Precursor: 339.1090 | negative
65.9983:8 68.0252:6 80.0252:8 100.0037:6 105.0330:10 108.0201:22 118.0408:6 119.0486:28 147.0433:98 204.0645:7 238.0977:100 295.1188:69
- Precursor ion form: [M-H]-
- Molecular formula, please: C17H16N4O4
- Give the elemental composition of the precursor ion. C17H15N4O4-
- Formula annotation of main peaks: 295.1188 C16H15N4O2-; 238.0977 C14H12N3O-; 147.0433 C7H5N3O-
- In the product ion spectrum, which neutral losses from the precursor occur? CO2 (carbon dioxide) to 295.1188
- Structure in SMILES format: c12nc[nH]n1c(CCc1ccccc1)cc(=O)c2C(=O)NCC(=O)O
- Identity: Enarodustat
- MS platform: Orbitrap ID-X, MSn scans merged into one pseudo-MS2
- Collision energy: stepped or merged NCE 20/30/40/60
